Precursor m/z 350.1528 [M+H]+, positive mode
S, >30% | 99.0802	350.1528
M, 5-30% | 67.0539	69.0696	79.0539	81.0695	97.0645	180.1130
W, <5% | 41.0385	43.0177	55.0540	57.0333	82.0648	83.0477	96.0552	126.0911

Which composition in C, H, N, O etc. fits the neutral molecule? C17H23N3O3S. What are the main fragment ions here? 180.1130 C9H14N3O+, 99.0802 C6H11O+, 97.0645 C6H9O+, 81.0695 C6H9+, 69.0696 C5H9+. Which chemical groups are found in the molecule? sulfonamide, benzene ring, pyrazole. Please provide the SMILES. Cc1ccc(C)c(S(=O)(=O)Nc2cnn(CC3CCOCC3)c2)c1. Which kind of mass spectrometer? Orbitrap ID-X, MSn scans merged into one pseudo-MS2. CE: stepped or merged NCE 15/20/30/40/60.
